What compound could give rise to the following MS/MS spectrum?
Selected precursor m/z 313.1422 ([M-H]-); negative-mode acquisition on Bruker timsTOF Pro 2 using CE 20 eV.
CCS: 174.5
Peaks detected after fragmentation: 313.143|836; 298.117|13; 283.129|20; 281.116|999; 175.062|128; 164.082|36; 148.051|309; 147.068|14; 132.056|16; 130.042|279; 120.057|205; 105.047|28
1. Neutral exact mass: 314.1491
2. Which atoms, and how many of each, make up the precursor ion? C15H17N6O2-
3. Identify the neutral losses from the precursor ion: CH4O (methanol) to 281.116
4. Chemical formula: C15H18N6O2
5. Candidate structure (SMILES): COC1CC(c2nc(C)n[nH]2)N(C(=O)c2cc(C#N)cn2C)C1
